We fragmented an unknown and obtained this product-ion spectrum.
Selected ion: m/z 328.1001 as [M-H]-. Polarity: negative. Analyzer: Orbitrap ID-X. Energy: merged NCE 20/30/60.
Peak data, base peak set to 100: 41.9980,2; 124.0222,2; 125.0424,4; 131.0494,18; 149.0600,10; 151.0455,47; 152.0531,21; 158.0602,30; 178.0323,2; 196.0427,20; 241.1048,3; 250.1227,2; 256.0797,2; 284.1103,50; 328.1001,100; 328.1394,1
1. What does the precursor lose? CO2 (carbon dioxide) to 284.1103
2. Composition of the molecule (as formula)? C18H19NO3S
3. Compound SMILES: O=C(CCc1ccccc1)Nc1sc2c(c1C(=O)O)CCCC2
